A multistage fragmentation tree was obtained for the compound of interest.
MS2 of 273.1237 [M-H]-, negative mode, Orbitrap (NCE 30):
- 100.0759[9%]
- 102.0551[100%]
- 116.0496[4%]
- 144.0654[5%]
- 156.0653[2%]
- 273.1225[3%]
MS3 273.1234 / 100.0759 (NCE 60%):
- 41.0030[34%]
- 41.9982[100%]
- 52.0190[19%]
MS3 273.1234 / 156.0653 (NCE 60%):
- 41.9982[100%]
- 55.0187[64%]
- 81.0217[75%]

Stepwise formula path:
C15H17N2O3-, minus C10H7NO2 gives C5H10NO-
1. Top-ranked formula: C15H18N2O3
2. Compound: 2-{[3-(1H-indol-3-yl)propanoyl]amino}butanoic acid
3. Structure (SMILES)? CCC(NC(=O)CCc1c[nH]c2ccccc12)C(=O)O
